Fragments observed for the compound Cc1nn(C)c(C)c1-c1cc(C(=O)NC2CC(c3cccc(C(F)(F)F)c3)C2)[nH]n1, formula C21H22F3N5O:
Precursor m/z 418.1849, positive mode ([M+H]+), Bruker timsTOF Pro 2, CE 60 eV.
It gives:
203.0931[100.0] = C10H11N4O+; 147.0923[99.6]
132.0686[65.8]; 148.0884[63.2]
131.0608[43.3]; 106.0660[29.5]
77.0389[28.2] = C6H5+; 159.0425[23.1] = C8H6F3+
Collision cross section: 214.5
